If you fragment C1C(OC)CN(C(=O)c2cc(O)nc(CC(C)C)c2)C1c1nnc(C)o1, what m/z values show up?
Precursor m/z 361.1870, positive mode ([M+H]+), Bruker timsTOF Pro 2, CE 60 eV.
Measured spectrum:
ProductMz: 66.034, 80.050, 84.081, 91.055, 94.029, 105.070, 108.045, 122.097, 150.092, 160.071, 174.079, 185.071, 201.067, 202.074, 203.082, 245.129
rel. int.: 12, 12, 37, 21, 100, 13, 19, 11, 16, 13, 13, 13, 13, 25, 37, 12
ion: C4H4N+, C5H6N+, C5H10N+, -, C5H4NO+, -, C6H6NO+, C8H12N+, C9H12NO+, -, C10H10N2O+, C11H9N2O+, C11H9N2O2+, C11H10N2O2+, C11H11N2O2+, C14H17N2O2+
Ion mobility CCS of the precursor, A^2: 190.2
